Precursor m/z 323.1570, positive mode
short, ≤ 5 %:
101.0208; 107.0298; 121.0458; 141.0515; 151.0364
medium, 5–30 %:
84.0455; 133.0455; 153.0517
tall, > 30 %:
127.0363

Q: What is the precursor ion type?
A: [M+H]+
Q: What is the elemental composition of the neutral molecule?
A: C17H20F2N2O2
Q: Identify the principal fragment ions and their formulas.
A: 153.0517 C9H7F2+, 127.0363 C7H5F2+, 84.0455 C4H6NO+
Q: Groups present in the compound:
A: amide; lactam; benzene ring; aryl fluoride
Q: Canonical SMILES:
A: O=C1CCC(C(=O)NCC2(c3c(F)cccc3F)CCCC2)N1
Q: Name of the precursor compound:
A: N-{[1-(2,6-difluorophenyl)cyclopentyl]methyl}-5-oxopyrrolidine-2-carboxamide
Q: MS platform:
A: Bruker timsTOF Pro 2
Q: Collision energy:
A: 60 eV
Q: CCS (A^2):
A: 175.0
